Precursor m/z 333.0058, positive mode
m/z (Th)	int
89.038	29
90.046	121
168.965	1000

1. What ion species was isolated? [M+H]+
2. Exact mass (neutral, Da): 331.9983
3. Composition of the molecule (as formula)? C15H13BrN2S
4. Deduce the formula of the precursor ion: C15H14BrN2S+
5. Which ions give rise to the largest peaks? 168.965 C7H6Br+; 90.046 C7H6+
6. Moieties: thioether; benzene ring; imidazole; aryl bromide
7. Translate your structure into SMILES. Cc1ccc2nc(SCc3ccc(Br)cc3)[nH]c2c1
8. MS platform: Orbitrap ID-X
9. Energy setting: NCE 60%
